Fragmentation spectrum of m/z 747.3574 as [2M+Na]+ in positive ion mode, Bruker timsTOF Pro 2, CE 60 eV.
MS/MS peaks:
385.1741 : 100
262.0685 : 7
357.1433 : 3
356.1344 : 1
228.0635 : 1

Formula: C19H26N2O5
Smiles: C(=O)(CNC(=O)c1ccccc1OCC)N1CCC(C(=O)OCC)CC1
Name: ethyl 1-{2-[(2-ethoxyphenyl)formamido]acetyl}piperidine-4-carboxylate
